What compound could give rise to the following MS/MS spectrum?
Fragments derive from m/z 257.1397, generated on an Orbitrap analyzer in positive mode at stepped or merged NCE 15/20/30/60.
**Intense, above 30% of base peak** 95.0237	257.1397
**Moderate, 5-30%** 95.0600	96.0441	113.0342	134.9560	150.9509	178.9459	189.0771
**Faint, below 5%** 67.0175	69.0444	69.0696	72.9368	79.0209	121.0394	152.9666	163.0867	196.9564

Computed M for [M+H]+: 257.1397 - 1.0073 = 256.1324
Against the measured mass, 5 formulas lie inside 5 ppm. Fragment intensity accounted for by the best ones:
C14H16N4O 0.0 ppm, 77%
C6H18ClFN8 -1.1 ppm, 9%
C14H24S2 +1.9 ppm, 9%
C11H17FN4O2 -4.4 ppm, 77%
Fragment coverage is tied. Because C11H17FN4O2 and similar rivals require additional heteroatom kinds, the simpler C14H16N4O is chosen (0.0 ppm; RDBE 9).
MS2 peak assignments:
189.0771 C9H9N4O+, loss of C5H8
163.0867 C9H11N2O+, loss of C5H6N2
121.0394 C6H5N2O+, loss of C8H12N2
95.0600 C5H7N2+, loss of C9H10N2O
95.0237 C4H3N2O+, loss of C10H14N2
Which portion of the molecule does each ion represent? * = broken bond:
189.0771 *n1nccc1C(=O)Nc1ccncc1
163.0867 *C(=O)c1ccnn1C1CCCC1
121.0394 *C(=O)Nc1ccncc1
95.0600 *Nc1ccncc1
The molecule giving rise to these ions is O=C(Nc1ccncc1)c1ccnn1C1CCCC1 (C14H16N4O).
